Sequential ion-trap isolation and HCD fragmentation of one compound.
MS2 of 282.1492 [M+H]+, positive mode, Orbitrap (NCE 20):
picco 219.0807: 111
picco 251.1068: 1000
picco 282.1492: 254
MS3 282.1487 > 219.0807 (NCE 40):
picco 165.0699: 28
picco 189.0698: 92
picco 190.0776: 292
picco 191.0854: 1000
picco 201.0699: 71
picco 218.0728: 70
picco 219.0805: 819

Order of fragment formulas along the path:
C18H20NO2+ -(C2H9NO)-> C16H11O+
{"formula": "C18H19NO2", "smiles": "COc1cc2c3c(c1O)-c1ccccc1CC3N(C)CC2", "name": "(-)-Lirinidine"}
